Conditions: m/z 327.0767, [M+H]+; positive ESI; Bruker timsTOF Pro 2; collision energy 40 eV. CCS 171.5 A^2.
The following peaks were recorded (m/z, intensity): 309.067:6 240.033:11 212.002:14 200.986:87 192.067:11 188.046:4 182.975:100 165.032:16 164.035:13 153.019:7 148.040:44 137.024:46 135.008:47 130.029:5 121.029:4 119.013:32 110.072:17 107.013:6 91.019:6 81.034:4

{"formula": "C12H14N4O5S", "smiles": "O=C(O)c1cc(S(=O)(=O)NCCCn2cncn2)ccc1O"}
